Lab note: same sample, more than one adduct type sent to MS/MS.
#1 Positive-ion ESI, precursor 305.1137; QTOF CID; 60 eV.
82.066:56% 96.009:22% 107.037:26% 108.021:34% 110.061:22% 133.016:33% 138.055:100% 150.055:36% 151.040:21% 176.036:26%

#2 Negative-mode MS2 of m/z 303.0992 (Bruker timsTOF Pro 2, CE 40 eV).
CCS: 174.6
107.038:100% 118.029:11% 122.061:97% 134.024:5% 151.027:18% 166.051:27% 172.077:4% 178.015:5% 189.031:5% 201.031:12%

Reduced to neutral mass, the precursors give 304.1064 from 305.1137 as [M+H]+, 304.1065 from 303.0992 as [M-H]-.
formula	C15H16N2O5
fragments	from the [M-H]- precursor, 201.031 C10H5N2O3-; 166.051 C8H8NO3-; 151.027 C7H5NO3-; 122.061 C7H8NO-; 107.038 C6H5NO-
smiles	COc1cc(NC(=O)c2ncoc2C(C)C)ccc1C(=O)O
name	2-methoxy-4-[5-(propan-2-yl)-1,3-oxazole-4-amido]benzoic acid
